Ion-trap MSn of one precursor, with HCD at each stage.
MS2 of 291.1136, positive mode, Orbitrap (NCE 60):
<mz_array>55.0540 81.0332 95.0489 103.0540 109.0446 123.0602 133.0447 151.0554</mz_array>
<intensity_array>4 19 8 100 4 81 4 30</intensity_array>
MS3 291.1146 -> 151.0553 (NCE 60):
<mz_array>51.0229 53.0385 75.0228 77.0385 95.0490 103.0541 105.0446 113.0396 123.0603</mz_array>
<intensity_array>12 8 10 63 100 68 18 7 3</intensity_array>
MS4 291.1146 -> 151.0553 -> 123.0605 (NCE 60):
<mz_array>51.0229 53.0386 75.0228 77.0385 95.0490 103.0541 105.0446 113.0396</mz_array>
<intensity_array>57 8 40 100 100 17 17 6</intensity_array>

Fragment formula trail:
C15H16FN2O3+ -(C6H8N2O2)-> C9H8FO+ -(CO)-> C8H8F+
{"adduct": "[M+H]+", "formula": "C15H15FN2O3", "smiles": "O=C(NCc1ccoc1)NC1CCOc2ccc(F)cc21"}
